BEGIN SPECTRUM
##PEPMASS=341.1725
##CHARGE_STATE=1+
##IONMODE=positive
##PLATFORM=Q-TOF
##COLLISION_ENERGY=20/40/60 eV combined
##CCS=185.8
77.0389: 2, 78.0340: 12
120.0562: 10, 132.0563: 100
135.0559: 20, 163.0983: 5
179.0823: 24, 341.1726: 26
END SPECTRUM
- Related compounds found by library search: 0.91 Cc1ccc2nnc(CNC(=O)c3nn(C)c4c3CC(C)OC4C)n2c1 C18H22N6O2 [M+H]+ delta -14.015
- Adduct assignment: [M+H]+
- What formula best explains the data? C17H20N6O2
- Precursor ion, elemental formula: C17H21N6O2+
- MS2 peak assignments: 179.0823 C9H11N2O2+, 163.0983 C8H11N4+, 135.0559 C7H7N2O+, 132.0563 C7H6N3+, 120.0562 C6H6N3+, 78.0340 C5H4N+
- Suggested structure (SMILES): CC1Cc2c(C(=O)N(C)Cc3nnc4ccccn34)n[nH]c2C(C)O1
